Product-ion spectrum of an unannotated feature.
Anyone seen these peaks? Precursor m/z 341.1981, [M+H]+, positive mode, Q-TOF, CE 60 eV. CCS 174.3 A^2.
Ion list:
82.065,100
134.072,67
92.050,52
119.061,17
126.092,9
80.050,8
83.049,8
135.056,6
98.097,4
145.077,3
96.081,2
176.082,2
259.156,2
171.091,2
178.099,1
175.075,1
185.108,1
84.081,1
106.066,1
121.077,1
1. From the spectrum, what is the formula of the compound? C19H24N4O2
2. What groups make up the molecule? amide, pyridine, piperidine
3. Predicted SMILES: Cc1cccc(-c2noc(CC3CCN(C(=O)C4CCC4)CC3)n2)n1
4. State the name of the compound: 2-{5-[(1-cyclobutanecarbonylpiperidin-4-yl)methyl]-1,2,4-oxadiazol-3-yl}-6-methylpyridine
